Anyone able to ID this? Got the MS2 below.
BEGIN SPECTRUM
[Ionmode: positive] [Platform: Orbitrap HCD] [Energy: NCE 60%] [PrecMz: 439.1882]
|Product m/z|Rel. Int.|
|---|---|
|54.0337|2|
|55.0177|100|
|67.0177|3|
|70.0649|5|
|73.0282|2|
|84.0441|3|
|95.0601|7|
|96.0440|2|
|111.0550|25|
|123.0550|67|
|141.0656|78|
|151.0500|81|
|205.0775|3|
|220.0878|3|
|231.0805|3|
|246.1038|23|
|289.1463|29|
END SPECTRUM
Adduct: [M+H]+
Formula: C22H23FN6O3
Smiles: COc1ccc(-c2ncnc(N3CCN(C(=O)Cn4cnc(C)cc4=O)CC3)c2F)cc1
